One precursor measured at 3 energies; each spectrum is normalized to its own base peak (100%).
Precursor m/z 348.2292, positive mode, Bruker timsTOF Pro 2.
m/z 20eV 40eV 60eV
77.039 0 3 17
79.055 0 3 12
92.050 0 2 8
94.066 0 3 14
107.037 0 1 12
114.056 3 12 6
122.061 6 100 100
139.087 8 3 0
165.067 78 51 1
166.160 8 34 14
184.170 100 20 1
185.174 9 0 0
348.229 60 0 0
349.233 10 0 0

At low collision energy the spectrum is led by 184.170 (C11H22NO+); at high energy, 122.061 (C7H8NO+) takes over.
{"adduct": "[M+H]+", "fragments": "184.170 C11H22NO+; 166.160 C11H20N+; 165.067 C8H9N2O2+; 122.061 C7H8NO+; 107.037 C6H5NO+; 94.066 C6H8N+; 79.055 C6H7+; 77.039 C6H5+", "formula": "C19H29N3O3", "smiles": "COc1cccc(CNC(=O)N2CCCC2C2CC(C)CCC2O)n1"}
